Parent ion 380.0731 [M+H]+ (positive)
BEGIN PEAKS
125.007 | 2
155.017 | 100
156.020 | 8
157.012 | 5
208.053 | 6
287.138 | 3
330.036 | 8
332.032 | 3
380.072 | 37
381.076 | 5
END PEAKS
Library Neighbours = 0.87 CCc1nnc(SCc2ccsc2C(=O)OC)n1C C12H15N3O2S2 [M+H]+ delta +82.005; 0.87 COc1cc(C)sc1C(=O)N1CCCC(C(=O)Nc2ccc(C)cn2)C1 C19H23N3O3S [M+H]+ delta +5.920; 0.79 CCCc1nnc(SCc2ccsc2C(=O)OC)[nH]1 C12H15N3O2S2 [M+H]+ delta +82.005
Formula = C18H18ClNO4S
Groups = carboxylic acid; amide; methoxy; benzene ring; pyrrolidine; thiophene; aryl chloride
Smiles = COCc1csc(C(=O)N2CC(C(=O)O)C(c3ccc(Cl)cc3)C2)c1
Instrument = Bruker timsTOF Pro 2
Collision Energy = 20 eV
Ccs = 193.1
